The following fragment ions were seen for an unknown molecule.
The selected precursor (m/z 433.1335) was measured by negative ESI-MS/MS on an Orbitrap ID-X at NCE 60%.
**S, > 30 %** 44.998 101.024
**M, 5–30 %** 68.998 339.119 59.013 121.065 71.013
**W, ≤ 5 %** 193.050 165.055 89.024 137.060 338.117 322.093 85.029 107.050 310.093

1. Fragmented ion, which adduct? [M+HCOO]-
2. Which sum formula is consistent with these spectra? C17H24O10
3. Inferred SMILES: COC(=O)C1=COC(OC2OC(CO)C(O)C(O)C2O)C2C(C)CC(=O)C12
4. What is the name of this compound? Verbenalin
